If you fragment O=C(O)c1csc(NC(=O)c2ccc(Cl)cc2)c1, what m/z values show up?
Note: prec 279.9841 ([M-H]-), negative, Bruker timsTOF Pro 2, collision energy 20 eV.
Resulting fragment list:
{235.9945, 100%} C11H7ClNOS-
{178.0070, 9%}
{80.9810, 6%} C4HS-
{202.0063, 6%}
{170.9674, 4%}
{279.9842, 4%} C12H7ClNO3S-
{154.0066, 3%} C7H5ClNO-
CCS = 158.2
